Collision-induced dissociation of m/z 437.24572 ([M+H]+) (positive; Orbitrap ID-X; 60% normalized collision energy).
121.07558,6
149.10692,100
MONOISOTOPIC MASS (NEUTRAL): 436.2387. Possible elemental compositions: C24H37FN2S2 (+0.5 ppm), C24H29FN6O (-0.6 ppm), C19H29F5N6 (+2.4 ppm), C12H32F3N10O2P (-3.4 ppm); 51 CHNOPSFCl formulas within 5 ppm. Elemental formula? C24H29FN6O. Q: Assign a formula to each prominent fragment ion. 149.10692 C9H13N2+, 121.07558 C7H9N2+. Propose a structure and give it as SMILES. COc1ccc(-c2ncnc(N3CCN(Cc4c5c(nn4C)CCCC5)CC3)c2F)cc1.
